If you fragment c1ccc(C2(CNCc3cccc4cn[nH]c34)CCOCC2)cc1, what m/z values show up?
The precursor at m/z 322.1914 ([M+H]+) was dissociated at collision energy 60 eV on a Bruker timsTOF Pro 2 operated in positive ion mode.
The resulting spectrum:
77.039 (22) = C6H5+
102.046 (2) = C8H6+
103.055 (7) = C8H7+
104.050 (11)
105.047 (3)
131.061 (100) = C8H7N2+
Ion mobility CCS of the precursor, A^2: 178.0
